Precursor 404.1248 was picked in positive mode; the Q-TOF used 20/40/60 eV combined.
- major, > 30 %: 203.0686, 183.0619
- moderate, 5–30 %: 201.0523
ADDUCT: [M+H]+
FORMULA: C20H19F2N3O2S
FRAGMENTS: 201.0523 C13H7F2+
SMILES: O=c1[nH]nc(SC(c2ccc(F)cc2)c2ccc(F)cc2)n1CC1CCCO1
